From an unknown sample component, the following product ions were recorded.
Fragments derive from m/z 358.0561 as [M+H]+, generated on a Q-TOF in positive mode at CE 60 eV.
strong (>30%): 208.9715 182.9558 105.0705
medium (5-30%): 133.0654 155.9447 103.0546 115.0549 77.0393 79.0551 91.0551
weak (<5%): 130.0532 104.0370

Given [M+H]+, one obtains M = 358.0561 - 1.0073 = 357.0488 Da.
Allowing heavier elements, C17H16BrN3O fits at +3.2 ppm (RDBE 11).
Peak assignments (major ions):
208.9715 C8H6BrN2+, loss of C9H11NO
133.0654 C9H9O+, loss of C8H8BrN3
115.0549 C9H7+, loss of C8H10BrN3O
105.0705 C8H9+, loss of C9H8BrN3O
103.0546 C8H7+, loss of C9H10BrN3O
Annotation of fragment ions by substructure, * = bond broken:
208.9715 *Cc1cn2ccc(Br)cc2n1
133.0654 *C1c2ccccc2CC1O
115.0549 *C1Cc2ccccc2C1*
Best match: OC1Cc2ccccc2C1NCc1cn2ccc(Br)cc2n1 [C17H16BrN3O]
WARNING: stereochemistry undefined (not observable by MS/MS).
